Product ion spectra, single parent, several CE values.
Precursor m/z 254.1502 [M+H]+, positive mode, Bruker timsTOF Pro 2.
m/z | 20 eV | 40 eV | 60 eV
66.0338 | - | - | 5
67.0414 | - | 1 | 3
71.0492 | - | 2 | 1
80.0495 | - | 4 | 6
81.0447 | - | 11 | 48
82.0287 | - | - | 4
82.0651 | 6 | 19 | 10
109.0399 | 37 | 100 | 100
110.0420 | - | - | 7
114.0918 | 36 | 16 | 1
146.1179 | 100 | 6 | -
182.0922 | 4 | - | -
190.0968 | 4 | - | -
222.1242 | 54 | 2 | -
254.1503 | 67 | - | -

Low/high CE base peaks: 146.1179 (C7H16NO2+) / 109.0399 (C5H5N2O+).
Question: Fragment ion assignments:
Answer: 222.1242 C11H16N3O2+; 146.1179 C7H16NO2+; 114.0918 C6H12NO+; 109.0399 C5H5N2O+; 82.0651 C5H8N+; 81.0447 C4H5N2+
Question: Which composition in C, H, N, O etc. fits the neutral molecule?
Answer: C12H19N3O3
Question: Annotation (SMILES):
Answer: C1(OC)CC(COC)N(C(=O)c2c[nH]c(C)n2)C1
